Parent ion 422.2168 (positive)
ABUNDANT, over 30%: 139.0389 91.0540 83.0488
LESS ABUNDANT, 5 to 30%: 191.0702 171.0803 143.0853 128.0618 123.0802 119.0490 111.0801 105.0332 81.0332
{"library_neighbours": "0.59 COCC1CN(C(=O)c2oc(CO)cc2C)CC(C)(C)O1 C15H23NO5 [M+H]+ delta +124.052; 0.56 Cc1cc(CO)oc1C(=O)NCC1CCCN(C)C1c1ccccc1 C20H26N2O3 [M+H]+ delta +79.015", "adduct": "[M+NH4]+", "formula": "C22H28O7", "class": "Organoheterocyclic compounds / Furofurans", "smiles": "COc1cc(=O)oc(C=CC=CC=CC2OC3OC(C)C(C)(O)C3(C)C2O)c1C", "name": "Asteltoxin C", "reported_from": "Pochonia bulbillosa", "instrument": "Orbitrap ID-X", "collision_energy": "NCE 60%"}
